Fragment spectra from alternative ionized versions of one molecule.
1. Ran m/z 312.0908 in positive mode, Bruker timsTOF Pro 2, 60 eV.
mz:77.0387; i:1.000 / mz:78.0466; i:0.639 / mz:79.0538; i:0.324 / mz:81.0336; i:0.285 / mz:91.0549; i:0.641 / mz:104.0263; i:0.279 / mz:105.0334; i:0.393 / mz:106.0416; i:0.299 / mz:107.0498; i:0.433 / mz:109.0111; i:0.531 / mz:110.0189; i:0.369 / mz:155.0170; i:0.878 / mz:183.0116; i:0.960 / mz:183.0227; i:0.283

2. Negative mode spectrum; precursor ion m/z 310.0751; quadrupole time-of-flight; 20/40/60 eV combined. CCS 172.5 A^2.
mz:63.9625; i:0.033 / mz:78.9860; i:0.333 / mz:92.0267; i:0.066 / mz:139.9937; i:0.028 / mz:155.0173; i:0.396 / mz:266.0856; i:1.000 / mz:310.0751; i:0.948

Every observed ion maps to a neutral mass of 311.0835 from 312.0908 as [M+H]+, 311.0824 from 310.0751 as [M-H]-.
{"formula": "C14H17NO5S", "fragments": "from the [M+H]+ precursor, 183.0116 C8H7O3S+, 155.0170 C7H7O2S+, 109.0111 C6H5S+, 78.0466 C6H6+, 77.0387 C6H5+", "name": "1-(3-methanesulfonylbenzoyl)piperidine-3-carboxylic acid", "smiles": "C(=O)(O)C1CCCN(C(=O)c2cccc(S(C)(=O)=O)c2)C1"}
